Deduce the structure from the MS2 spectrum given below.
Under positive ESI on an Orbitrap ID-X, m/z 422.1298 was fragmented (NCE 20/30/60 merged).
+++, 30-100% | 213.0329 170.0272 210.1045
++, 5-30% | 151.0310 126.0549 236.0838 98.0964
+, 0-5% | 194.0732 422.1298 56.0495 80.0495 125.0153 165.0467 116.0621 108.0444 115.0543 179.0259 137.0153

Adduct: [M+H]+
Neutral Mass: 421.1227
Precursor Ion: C20H25ClN3O3S+
Diagnostic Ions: 125.0153 = chlorobenzyl
Formula: C20H24ClN3O3S
Rdbe: 10
Groups: sulfone; urea; benzene ring; pyridine; piperidine; aryl chloride
Smiles: CC1(c2ccc(Cl)cc2)CCN(C(=O)NCc2ncccc2S(C)(=O)=O)CC1
